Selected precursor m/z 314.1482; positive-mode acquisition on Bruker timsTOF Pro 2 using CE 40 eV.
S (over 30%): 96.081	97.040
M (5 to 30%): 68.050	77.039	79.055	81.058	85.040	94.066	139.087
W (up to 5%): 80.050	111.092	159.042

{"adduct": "[M+H]+", "neutral_mass": "313.1402", "precursor_ion": "C15H19F3N3O+", "fragments": "139.087 C7H11N2O+; 97.040 C4H5N2O+; 96.081 C6H10N+; 85.040 C3H5N2O+; 81.058 C5H7N+; 79.055 C6H7+; 77.039 C6H5+; 68.050 C4H6N+", "diagnostic_ions": "77.039 = phenyl", "formula": "C15H18F3N3O", "rdbe": "7", "groups": "primary amine; urea; benzene ring; pyrrolidine; aryl fluoride", "smiles": "NC12CCC1CN(C(=O)NCCc1cc(F)c(F)c(F)c1)C2"}
